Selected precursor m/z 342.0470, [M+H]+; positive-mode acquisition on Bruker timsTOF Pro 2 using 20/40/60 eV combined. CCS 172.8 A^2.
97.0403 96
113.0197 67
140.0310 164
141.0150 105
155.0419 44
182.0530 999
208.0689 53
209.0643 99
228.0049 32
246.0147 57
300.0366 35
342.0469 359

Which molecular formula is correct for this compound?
C12H9F2N5O3S
Present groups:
sulfone, benzene ring, aryl fluoride
Any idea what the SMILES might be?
Cc1nc(CS(=O)(=O)c2nc(-c3cc(F)cc(F)c3)n[nH]2)no1
